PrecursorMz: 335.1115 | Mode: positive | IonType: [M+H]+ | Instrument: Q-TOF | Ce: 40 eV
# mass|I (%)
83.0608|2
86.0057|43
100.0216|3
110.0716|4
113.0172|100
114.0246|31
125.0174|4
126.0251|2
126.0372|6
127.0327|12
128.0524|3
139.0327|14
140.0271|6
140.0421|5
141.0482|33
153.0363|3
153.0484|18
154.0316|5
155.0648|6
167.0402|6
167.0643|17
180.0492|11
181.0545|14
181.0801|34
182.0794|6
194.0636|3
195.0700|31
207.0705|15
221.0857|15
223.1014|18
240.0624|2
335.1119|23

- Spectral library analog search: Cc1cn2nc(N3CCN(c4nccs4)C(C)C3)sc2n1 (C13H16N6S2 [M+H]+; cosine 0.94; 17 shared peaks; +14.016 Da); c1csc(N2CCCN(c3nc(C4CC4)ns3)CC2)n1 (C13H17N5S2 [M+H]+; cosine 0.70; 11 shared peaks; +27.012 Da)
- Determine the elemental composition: C14H18N6S2
- Calculated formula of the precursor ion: C14H19N6S2+
- Functional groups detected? piperazine, imidazole, thiazole
- In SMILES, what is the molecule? Cc1csc(N2CCN(c3nn4cc(C)nc4s3)CC2C)n1
